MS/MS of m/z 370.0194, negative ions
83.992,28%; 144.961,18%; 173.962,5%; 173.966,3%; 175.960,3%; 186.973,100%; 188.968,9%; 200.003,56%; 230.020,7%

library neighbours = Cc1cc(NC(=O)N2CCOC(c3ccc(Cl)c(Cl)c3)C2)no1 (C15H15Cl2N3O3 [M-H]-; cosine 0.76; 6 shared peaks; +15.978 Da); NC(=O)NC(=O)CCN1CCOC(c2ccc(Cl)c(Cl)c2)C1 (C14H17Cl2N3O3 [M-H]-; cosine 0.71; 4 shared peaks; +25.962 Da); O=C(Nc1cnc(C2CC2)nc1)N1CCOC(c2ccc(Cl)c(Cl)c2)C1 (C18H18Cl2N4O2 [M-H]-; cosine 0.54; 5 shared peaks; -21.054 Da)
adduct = [M-H]-
neutral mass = 371.0262
formula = C15H15Cl2N3O2S
fragments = 144.961 C6H3Cl2-; 83.992 C3H2NS-
smiles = O=C(NCc1nccs1)N1CCOC(c2ccc(Cl)c(Cl)c2)C1
instrument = Bruker timsTOF Pro 2
collision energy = 40 eV
ccs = 185.8
